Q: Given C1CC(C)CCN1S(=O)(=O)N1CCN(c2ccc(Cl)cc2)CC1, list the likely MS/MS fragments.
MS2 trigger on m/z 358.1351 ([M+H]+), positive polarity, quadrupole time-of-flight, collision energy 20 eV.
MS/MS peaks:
154.042 | 3.8 C8H9ClN+
195.069 | 100.0 C10H12ClN2+
259.031 | 66.1 C10H12ClN2O2S+
294.173 | 2.0
358.135 | 99.2 C16H25ClN3O2S+
CCS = 182.2
